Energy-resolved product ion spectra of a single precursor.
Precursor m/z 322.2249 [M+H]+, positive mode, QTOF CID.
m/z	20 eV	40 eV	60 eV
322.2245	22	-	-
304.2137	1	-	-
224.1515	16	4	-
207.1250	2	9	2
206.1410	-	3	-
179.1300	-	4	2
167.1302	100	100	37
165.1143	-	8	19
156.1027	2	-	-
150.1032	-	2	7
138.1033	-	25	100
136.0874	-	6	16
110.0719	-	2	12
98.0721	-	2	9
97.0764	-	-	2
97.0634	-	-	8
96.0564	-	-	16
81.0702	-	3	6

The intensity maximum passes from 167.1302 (C8H15N4+) at low energy to 138.1033 (C7H12N3+) at high energy.
1. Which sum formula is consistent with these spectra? C16H27N5O2
2. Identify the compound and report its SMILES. Cc1nc(C2CCCN(C(=O)CNC(=O)CCC(C)C)C2)n[nH]1
